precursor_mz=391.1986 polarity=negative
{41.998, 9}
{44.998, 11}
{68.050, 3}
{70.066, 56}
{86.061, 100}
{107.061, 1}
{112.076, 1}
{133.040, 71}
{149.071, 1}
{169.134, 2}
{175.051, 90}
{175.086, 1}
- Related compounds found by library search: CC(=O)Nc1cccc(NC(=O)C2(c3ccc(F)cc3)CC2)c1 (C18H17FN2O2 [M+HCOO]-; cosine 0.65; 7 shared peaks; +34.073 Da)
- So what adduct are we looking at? [M+HCOO]-
- Give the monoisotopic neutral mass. 346.2005
- Formula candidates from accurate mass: C18H26N4O3 (-0.3 ppm), C18H34O2S2 (+1.1 ppm), C15H30ClF3N2O (+1.5 ppm), C17H30O7 (+3.6 ppm); 16 CHNOPSFCl formulas within 5 ppm
- Predicted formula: C18H26N4O3
- Any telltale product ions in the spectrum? 41.998 = cyanate
- Functional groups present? amide, urea, benzene ring
- Canonical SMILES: CC(=O)Nc1cccc(NC(=O)N2CCCN(C(=O)C(C)C)CC2)c1
- Which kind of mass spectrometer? Orbitrap ID-X
- CE: NCE 60%
